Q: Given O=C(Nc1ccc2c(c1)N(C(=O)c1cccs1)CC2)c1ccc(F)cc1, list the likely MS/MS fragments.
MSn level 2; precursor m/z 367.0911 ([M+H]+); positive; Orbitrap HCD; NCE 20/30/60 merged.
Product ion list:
strong (>30%): 110.990 [C5H3OS+] 123.024 [C7H4FO+] 367.090 [C20H16FN2O2S+]
medium (5-30%): 162.055 255.092 [C15H12FN2O+] 283.088 [C16H12FN2O2+] 301.098 349.080 [C20H14FN2OS+]
